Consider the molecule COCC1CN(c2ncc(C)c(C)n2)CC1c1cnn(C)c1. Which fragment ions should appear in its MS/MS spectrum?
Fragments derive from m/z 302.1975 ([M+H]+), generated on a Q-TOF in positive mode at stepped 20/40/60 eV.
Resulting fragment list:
80.051, 64
94.066, 63
95.062, 102
107.061, 126
135.092, 51
136.088, 799
147.091, 51
167.118, 37
188.118, 40
228.125, 52
270.172, 51
302.198, 999
Collision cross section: 179.1
